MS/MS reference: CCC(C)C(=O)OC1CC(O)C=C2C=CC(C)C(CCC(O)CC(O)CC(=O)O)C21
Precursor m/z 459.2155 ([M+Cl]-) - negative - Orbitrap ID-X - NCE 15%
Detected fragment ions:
<mz>423.2373 321.1695 303.1589 44.9978</mz>
<y>100 12 3 2</y>
<label>"C23H35O7-" "C18H25O5-" "C18H23O4-" "CHO2-"</label>
